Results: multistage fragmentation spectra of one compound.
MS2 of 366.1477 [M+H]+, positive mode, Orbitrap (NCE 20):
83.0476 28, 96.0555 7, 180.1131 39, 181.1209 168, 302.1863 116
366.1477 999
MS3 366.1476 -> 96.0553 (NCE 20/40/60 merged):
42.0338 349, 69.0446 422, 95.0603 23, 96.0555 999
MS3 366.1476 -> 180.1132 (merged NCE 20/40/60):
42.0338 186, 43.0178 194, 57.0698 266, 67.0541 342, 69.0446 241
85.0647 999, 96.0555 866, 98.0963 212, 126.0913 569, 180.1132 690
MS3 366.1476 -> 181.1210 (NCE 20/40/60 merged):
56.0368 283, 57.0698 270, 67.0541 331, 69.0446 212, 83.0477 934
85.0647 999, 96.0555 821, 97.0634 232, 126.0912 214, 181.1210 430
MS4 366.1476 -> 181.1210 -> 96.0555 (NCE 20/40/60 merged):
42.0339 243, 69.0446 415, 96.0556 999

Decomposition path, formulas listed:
C17H24N3O4S+ -(C13H18O4S)-> C4H6N3+
C17H24N3O4S+ -(C8H10O3S)-> C9H14N3O+
C17H24N3O4S+ -(C8H9O3S)-> C9H15N3O+ -(C5H9O)-> C4H6N3+
Q: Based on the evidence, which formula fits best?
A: C17H23N3O4S
Q: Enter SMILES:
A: c1c(NS(=O)(=O)CCOc2ccccc2)cnn1CC1CCCCO1
